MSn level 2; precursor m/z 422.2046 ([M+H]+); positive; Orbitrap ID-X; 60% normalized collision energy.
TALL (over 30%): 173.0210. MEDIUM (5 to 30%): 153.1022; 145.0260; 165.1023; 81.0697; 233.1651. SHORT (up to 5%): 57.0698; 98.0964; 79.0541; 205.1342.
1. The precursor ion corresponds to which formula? C22H27F3N3O2+
2. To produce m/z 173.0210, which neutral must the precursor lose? C14H23N3O
3. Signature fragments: 57.0698 = butyl cation
4. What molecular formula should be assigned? C22H26F3N3O2
5. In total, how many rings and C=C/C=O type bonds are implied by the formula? 10
6. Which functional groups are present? amide; benzene ring; piperidine; trifluoromethyl
7. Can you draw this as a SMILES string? CC(C)(C)c1ccc(=O)n(CC2CCN(C(=O)c3ccccc3C(F)(F)F)CC2)n1
8. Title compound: 6-tert-butyl-2-({1-[2-(trifluoromethyl)benzoyl]piperidin-4-yl}methyl)-2,3-dihydropyridazin-3-one
